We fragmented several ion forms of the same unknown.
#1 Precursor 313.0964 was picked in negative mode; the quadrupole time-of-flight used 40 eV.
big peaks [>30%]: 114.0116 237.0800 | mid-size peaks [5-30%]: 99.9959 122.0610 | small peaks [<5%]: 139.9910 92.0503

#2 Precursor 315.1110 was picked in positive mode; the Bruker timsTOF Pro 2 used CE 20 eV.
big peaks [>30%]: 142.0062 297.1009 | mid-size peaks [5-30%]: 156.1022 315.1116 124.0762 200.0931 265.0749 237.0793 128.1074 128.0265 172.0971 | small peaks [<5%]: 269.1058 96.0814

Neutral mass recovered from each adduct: 314.1037 from 313.0964 as [M-H]-, 314.1037 from 315.1110 as [M+H]+.
Formula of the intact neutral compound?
C14H19ClN2O4
Annotated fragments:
from the [M+H]+ precursor, 297.1009 C14H18ClN2O3+; 200.0931 C9H14NO4+; 156.1022 C8H14NO2+; 142.0062 C6H5ClNO+; 124.0762 C7H10NO+
Structure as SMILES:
COCC1(C(=O)O)CCCN(C(=O)c2cc(Cl)cn2C)C1
Substance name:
1-(4-chloro-1-methyl-1H-pyrrole-2-carbonyl)-3-(methoxymethyl)piperidine-3-carboxylic acid
